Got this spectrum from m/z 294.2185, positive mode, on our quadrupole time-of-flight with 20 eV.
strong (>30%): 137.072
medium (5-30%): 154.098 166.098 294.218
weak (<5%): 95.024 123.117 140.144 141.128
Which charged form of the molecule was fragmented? [M+H]+
What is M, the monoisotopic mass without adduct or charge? 293.2103
Candidate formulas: C16H27N3O2 (+3.1 ppm), C15H32ClNO2 (-3.2 ppm), C9H24FN9O (+8.3 ppm), C13H31N3O2S (-8.4 ppm), C11H25F2N7 (-9.3 ppm); 9 CHNOPSFCl formulas within 10 ppm
Top-ranked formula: C16H27N3O2
Major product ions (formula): 166.098 C8H12N3O+; 154.098 C7H12N3O+; 140.144 C9H18N+; 137.072 C7H9N2O+
Which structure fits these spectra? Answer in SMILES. CCCn1cc(C(=O)NCC2CCOC2C(C)(C)C)cn1
